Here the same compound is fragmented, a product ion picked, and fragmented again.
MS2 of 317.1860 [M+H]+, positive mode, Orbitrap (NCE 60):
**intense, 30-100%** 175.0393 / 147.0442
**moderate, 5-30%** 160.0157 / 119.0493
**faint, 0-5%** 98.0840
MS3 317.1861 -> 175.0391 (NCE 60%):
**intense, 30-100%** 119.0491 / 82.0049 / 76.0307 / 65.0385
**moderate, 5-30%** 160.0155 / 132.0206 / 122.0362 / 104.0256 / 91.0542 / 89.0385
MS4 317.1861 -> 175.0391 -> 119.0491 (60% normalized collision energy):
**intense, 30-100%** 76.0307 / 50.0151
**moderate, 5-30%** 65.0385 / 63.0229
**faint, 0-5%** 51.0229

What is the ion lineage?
C18H25N2O3+ -(C8H18N2)-> C10H7O3+ -(C2O2)-> C8H7O+
Q: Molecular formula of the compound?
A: C18H24N2O3
Q: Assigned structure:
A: COc1ccc2occ(C(=O)N3CCN(C)CC3C(C)C)c2c1
